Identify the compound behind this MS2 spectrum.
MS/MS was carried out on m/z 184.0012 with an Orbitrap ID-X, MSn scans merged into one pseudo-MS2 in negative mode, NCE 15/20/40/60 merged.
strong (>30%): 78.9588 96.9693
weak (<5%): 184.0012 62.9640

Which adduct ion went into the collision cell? [M-H]-
Computed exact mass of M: 185.0089
Molecular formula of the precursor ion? C3H7NO6P-
Formula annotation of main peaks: 96.9693 H2O4P-, 78.9588 O3P-
Composition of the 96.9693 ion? H2O4P-
Which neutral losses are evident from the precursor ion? C3H5NO2 (a serine residue) to 96.9693
Which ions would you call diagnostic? 96.9693 = dihydrogen phosphate, 78.9588 = metaphosphate
Formula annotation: C3H8NO6P
What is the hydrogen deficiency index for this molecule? 1
State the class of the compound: Organic acids and derivatives > Carboxylic acids and derivatives > Amino acids, peptides, and analogues
Which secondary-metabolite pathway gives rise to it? Amino acids and Peptides; Small peptides
Detected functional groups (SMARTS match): carboxylic acid, primary amine, phosphate
Library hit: dl-O-Phosphoserine
Annotation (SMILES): NC(COP(=O)(O)O)C(=O)O
